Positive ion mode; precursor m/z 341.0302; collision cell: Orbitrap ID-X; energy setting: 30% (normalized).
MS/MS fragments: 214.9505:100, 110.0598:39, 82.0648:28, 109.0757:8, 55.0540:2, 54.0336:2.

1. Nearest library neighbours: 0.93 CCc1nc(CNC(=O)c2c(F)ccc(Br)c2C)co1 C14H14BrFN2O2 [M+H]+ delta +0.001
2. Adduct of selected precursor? [M+H]+
3. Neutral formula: C14H14BrFN2O2
4. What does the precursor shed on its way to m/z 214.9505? C6H10N2O
5. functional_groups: amide, benzene ring, aryl fluoride, aryl bromide
6. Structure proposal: CCc1nc(CNC(=O)c2cc(F)cc(Br)c2C)co1
